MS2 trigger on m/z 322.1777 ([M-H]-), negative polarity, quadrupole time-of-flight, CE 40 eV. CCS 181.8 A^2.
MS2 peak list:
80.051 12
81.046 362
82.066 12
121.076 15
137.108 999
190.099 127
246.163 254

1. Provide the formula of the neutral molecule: C16H25N3O4
2. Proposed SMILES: COC1CC(CC(=O)O)N(C(=O)c2cnn(CC(C)C)c2C)C1
3. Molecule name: 2-{4-methoxy-1-[5-methyl-1-(2-methylpropyl)-1H-pyrazole-4-carbonyl]pyrrolidin-2-yl}acetic acid
